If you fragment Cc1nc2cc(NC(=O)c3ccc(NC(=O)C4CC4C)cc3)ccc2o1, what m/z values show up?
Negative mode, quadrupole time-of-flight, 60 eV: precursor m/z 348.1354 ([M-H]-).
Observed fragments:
HIGH: 92.0516, 147.0563. MID: 91.0425, 104.0383, 132.0328. LOW: 106.0300, 118.0292, 173.0367, 173.0839, 174.0942.
